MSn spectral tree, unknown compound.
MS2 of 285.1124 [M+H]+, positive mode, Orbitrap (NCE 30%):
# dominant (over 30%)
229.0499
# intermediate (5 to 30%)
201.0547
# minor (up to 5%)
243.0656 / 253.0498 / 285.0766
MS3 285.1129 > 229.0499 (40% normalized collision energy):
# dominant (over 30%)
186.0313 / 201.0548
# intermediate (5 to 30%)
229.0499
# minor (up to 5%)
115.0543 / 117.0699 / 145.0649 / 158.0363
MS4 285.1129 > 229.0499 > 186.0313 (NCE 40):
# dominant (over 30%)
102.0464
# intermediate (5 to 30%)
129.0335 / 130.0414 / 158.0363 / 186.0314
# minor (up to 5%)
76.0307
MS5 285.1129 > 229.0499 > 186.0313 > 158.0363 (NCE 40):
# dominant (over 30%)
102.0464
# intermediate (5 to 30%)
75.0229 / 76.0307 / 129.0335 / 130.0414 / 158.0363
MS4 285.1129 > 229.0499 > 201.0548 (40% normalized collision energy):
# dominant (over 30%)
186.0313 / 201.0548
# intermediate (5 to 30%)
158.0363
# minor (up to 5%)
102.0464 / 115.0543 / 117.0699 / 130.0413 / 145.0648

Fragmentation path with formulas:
C17H17O4+ -(C4H8)-> C13H9O4+ -(C2H3O)-> C11H6O3+ -(CO)-> C10H6O2+
C17H17O4+ -(C4H8)-> C13H9O4+ -(CO)-> C12H9O3+
1. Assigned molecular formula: C17H16O4
2. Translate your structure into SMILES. COc1c2ccoc2c(CC=C(C)C)c2oc(=O)ccc12
3. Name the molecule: Swietenocoumarin B
4. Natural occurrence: Dorstenia gigas, Chloroxylon faho
